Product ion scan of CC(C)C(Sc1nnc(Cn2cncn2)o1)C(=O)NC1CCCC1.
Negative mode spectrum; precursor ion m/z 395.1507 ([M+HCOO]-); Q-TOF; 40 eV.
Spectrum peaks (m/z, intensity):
68.025:340 <C2H2N3-> / 107.036:603 / 125.006:484 <C6H5OS-> / 126.985:443 / 150.042:756 <C5H4N5O-> / 172.054:801 <C6H10N3OS-> / 181.006:946 <C7H5N2O2S-> / 182.013:607 <C5H4N5OS-> / 184.080:427 <C9H14NOS-> / 199.103:323 / 281.082:999 <C10H13N6O2S-> / 349.145:400 <C15H21N6O2S->
CCS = 186.8
